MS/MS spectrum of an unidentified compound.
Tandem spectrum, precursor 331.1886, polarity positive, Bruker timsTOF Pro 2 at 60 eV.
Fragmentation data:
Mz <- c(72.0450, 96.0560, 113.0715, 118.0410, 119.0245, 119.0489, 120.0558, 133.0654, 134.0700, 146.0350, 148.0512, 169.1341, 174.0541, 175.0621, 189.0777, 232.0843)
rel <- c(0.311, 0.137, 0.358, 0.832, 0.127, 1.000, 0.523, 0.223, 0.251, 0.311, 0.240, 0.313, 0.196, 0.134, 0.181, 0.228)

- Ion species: [M+H]+
- Neutral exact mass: 330.1804
- Precursor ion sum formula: C16H23N6O2+
- Write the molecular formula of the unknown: C16H22N6O2
- Degrees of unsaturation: 9
- What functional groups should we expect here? amide, urea, pyridine, piperazine
- Give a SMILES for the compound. CN(C)C(=O)N1CCN(C(=O)c2ccc3nncn3c2)C(C)(C)C1
